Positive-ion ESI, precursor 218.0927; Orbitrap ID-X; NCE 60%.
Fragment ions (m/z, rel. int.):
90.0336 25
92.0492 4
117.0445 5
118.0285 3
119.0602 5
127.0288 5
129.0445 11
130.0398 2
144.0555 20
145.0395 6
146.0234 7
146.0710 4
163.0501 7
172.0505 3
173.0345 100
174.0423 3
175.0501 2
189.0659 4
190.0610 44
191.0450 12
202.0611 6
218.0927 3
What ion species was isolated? [M+H]+
Neutral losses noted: C2H4 (ethylene) to 190.0610, C2H7N (dimethylamine or ethylamine) to 173.0345, C3H6O2 (C3H6O2 (methyl acetate or propionic acid)) to 144.0555
Formula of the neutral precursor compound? C11H11N3O2
What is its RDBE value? 8
List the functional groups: carboxylic acid, aniline nitrogen, benzene ring, pyrimidine
Elucidated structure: CCNc1ncnc2cc(C(=O)O)ccc12
What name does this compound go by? 4-(ethylamino)quinazoline-7-carboxylic acid
